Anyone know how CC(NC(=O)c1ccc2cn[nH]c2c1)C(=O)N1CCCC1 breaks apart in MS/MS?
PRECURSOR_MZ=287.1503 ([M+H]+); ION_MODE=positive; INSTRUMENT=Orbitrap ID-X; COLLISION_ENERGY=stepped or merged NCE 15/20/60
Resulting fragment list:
> 30 % at m/z 72.0807	145.0395.
5–30 % at m/z 117.0444	135.0550	188.0820	216.0770.
≤ 5 % at m/z 90.0335.
